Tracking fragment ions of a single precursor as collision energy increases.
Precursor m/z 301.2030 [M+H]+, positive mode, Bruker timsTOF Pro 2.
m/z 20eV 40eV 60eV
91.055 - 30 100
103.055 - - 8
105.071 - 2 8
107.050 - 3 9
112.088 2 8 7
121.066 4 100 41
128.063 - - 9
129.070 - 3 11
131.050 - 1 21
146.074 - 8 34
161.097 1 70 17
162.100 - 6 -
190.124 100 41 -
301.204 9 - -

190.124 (C12H16NO+) is most intense at low collision energy but is overtaken by 91.055 (C7H7+) at high collision energy.
{"fragments": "190.124 C12H16NO+; 161.097 C11H13O+; 146.074 C8H8N3+; 131.050 C9H7O+; 129.070 C10H9+; 121.066 C8H9O+; 91.055 C7H7+", "formula": "C17H24N4O", "smiles": "CCc1nnc(CN2CCCC2c2ccccc2OC)n1C"}
